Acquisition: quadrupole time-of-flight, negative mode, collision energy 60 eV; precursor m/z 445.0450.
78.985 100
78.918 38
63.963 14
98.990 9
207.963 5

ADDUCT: [M+HCOO]-
FORMULA: C16H21BrN2O3S
DIAGNOSTIC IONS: 78.918 = bromide
GROUPS: sulfone; urea; benzene ring; aryl bromide
SMILES: O=C(NC1CCS(=O)(=O)C1)NC(c1ccc(Br)cc1)C1CCC1
